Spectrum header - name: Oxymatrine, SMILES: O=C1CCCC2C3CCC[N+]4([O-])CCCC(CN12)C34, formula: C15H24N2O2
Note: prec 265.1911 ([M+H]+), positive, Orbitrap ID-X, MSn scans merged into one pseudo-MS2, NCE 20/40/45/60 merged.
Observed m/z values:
+++ [> 30 %] | 265.1914 [C15H25N2O2+]
++ [5–30 %] | 98.0965 [C6H12N+]	136.1122 [C9H14N+]	137.1201 [C9H15N+]	148.1122 [C10H14N+]	150.1279 [C10H16N+]	177.0773	205.1339 [C12H17N2O+]	247.1809 [C15H23N2O+]
+ [≤ 5 %] | 84.0808 [C5H10N+]	112.0758 [C6H10NO+]	120.0809 [C8H10N+]	133.0888 [C9H11N+]	161.0838 [C10H11NO+]	176.1074 [C11H14NO+]	177.1390 [C11H17N2+]
